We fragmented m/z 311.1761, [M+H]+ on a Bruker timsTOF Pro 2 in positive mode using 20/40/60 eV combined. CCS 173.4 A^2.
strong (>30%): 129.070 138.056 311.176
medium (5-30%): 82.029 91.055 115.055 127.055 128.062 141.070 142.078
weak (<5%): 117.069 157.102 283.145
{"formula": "C19H22N2O2", "rdbe": "10", "smiles": "CCc1onc(C)c1C(=O)N1Cc2ccccc2C2(CCC2)C1", "name": "2'-(5-ethyl-3-methyl-1,2-oxazole-4-carbonyl)-2',3'-dihydro-1'H-spiro[cyclobutane-1,4'-isoquinoline]"}
